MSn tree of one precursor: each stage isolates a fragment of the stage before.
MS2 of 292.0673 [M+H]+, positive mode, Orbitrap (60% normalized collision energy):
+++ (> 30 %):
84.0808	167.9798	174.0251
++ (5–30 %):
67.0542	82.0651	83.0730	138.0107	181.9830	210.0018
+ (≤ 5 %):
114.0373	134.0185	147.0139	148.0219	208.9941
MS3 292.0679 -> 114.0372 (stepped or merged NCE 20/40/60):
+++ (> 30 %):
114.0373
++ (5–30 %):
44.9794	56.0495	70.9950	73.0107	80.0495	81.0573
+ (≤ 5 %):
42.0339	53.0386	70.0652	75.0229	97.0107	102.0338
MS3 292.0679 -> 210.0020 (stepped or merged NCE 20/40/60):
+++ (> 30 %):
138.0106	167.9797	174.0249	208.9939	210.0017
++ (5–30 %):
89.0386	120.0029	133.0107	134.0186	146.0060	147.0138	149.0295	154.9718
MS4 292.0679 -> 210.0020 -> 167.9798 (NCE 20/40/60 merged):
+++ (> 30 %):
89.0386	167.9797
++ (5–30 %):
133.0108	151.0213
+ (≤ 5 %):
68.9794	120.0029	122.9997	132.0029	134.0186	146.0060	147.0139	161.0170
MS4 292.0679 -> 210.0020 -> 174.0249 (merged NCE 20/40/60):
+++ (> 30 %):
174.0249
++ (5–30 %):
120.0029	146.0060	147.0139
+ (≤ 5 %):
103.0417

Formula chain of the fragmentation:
C14H15ClN3S+ -(C5H8N)-> C9H7ClN2S+ -(CH2N2)-> C8H5ClS+
C14H15ClN3S+ -(C5H8N)-> C9H7ClN2S+ -(ClH)-> C9H6N2S+
Question: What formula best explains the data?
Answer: C14H14ClN3S
Question: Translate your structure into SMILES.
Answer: Clc1ccc(-c2csc(NN=C3CCCC3)n2)cc1
Question: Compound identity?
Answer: CPTH2
